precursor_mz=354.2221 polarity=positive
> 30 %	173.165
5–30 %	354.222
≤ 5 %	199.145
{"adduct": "[M+H]+", "candidate_formulas": "C18H31N3O2S (+3.2 ppm), C13H29F2N7S (-7.1 ppm), C15H27N7O3 (-7.7 ppm), C18H28FN3O3 (+9.5 ppm); 28 CHNOPSFCl formulas within 10 ppm", "formula": "C18H31N3O2S", "fragments": "173.165 C9H21N2O+", "groups": "methoxy; tertiary amine; urea; piperazine; thiophene", "smiles": "CCC1CN(C(=O)NCC(C)(C)c2cccs2)CCN1CCOC", "name": "3-ethyl-4-(2-methoxyethyl)-N-[2-methyl-2-(thiophen-2-yl)propyl]piperazine-1-carboxamide", "instrument": "Bruker timsTOF Pro 2", "collision_energy": "20 eV", "ccs": "184.5"}
